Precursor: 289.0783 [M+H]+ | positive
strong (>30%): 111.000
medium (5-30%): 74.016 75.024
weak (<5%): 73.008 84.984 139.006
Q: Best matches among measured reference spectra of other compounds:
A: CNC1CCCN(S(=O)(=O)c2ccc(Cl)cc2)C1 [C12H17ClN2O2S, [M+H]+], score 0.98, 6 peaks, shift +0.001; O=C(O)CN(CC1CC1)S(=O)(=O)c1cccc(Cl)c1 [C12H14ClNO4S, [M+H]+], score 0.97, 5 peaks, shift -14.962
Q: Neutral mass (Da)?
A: 288.0699
Q: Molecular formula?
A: C12H17ClN2O2S
Q: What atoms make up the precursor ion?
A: C12H18ClN2O2S+
Q: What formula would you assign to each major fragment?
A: 111.000 C6H4Cl+; 75.024 C6H3+; 74.016 C6H2+
Q: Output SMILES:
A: CNC1CCCN(S(=O)(=O)c2cccc(Cl)c2)C1
Q: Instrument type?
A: Bruker timsTOF Pro 2
Q: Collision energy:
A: 60 eV
